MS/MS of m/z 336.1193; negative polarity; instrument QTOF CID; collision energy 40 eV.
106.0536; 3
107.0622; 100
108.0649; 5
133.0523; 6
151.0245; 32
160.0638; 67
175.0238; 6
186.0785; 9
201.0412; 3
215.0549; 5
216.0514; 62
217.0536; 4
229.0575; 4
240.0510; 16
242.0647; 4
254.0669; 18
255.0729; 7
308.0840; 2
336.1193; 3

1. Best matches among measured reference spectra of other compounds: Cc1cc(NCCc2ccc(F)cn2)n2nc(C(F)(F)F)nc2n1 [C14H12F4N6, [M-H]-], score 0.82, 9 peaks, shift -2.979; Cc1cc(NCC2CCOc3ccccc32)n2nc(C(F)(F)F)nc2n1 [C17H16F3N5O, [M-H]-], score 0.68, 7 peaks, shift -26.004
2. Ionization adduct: [M-H]-
3. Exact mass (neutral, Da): 337.1263
4. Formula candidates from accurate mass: C14H14F3N7 (+0.9 ppm), C10H19F4N3O5 (+1.5 ppm), C12H20FN3O7 (-5.8 ppm); 59 CHNOPSFCl formulas within 10 ppm
5. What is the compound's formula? C14H14F3N7
6. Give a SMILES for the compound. Cc1cc(N2CCC(c3ncc[nH]3)C2)n2nc(C(F)(F)F)nc2n1
7. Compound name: 2-{1-[5-methyl-2-(trifluoromethyl)-[1,2,4]triazolo[1,5-a]pyrimidin-7-yl]pyrrolidin-3-yl}-1H-imidazole
